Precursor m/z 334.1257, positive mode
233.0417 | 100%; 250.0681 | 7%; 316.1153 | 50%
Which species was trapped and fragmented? [M+H]+
Possible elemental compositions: C15H18F3NO4 (-1.1 ppm), C18H17F2NO3 (+2.3 ppm), C14H16FN7S (+3.7 ppm), C9H19N9OS2 (+9.1 ppm), C11H22F2NO6P (+9.4 ppm); 62 CHNOPSFCl formulas within 10 ppm
Molecular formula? C18H17F2NO3
Which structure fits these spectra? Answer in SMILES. O=C(NCC1(O)CCC1)c1cc(F)c(Oc2ccccc2)c(F)c1
Which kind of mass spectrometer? Bruker timsTOF Pro 2
Which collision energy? 20 eV
CCS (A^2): 182.7
